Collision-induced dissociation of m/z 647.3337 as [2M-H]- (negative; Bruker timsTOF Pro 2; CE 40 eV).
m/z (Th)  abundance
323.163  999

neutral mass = 324.1699
formula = C17H20N6O
precursor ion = C34H39N12O2-
